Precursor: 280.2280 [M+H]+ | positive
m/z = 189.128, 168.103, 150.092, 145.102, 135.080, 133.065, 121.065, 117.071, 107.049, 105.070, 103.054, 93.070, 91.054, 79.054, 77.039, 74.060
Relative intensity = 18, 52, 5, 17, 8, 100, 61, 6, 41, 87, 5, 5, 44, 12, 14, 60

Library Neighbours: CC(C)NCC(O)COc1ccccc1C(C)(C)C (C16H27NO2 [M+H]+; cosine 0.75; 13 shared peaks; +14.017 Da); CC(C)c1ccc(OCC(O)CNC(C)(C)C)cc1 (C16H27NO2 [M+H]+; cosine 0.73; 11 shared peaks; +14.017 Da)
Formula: C17H29NO2
Fragments: 168.103 C9H14NO2+; 133.065 C9H9O+; 121.065 C8H9O+; 105.070 C8H9+; 74.060 C3H8NO+
Name: 1-(tert-butylamino)-3-(2-tert-butylphenoxy)propan-2-ol
Smiles: CC(C)(C)NCC(O)COc1ccccc1C(C)(C)C
Instrument: Bruker timsTOF Pro 2
Collision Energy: 40 eV
Ccs: 168.5
